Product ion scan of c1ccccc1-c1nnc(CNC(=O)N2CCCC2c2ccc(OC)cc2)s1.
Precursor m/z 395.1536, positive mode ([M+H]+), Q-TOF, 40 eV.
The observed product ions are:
121.012, 29.7; 135.044, 6.4; 146.073, 5.3; 161.097, 55.3 "C11H13O+"; 163.033, 25.9 "C8H7N2S+"; 175.033, 100.0 "C9H7N2S+"; 177.029, 4.7; 192.059, 14.5 "C9H10N3S+"; 204.103, 5.7 "C12H14NO2+"; 218.039, 9.0 "C10H8N3OS+"
Ion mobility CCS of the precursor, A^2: 198.1
